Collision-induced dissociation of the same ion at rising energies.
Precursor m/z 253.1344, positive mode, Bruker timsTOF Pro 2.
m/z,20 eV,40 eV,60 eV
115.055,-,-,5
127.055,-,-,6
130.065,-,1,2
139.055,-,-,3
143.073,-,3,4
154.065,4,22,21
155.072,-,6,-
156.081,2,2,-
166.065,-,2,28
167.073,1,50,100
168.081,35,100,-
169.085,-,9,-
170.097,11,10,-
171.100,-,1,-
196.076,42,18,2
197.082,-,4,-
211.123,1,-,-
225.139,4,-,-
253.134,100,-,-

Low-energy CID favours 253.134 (C16H17N2O+), whereas high-energy CID favours 167.073 (C12H9N+).
- Which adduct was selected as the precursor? [M+H]+
- Label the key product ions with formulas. 196.076 C13H10NO+, 170.097 C12H12N+, 168.081 C12H10N+, 167.073 C12H9N+, 166.065 C12H8N+, 154.065 C11H8N+
- Neutral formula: C16H16N2O
- In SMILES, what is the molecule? C1(C(=O)NC2CC2)CC1c1ccnc2ccccc12
